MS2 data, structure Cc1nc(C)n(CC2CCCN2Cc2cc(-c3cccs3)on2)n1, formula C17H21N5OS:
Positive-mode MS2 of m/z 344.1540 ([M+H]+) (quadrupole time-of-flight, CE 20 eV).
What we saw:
96.081 12 C6H10N+
247.090 100 C13H15N2OS+
249.088 6
344.154 15 C17H22N5OS+
Collision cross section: 183.0
